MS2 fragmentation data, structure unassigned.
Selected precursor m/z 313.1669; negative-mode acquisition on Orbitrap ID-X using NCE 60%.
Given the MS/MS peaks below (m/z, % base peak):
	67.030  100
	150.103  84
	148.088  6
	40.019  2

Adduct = [M-H]-
Precursor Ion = C17H21N4O2-
Formula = C17H22N4O2
Rdbe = 9
Groups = methoxy, urea, benzene ring, piperidine, pyrazole
Smiles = O=C(Nc1cccc(COC)c1)N1CCCCC1c1ccn[nH]1
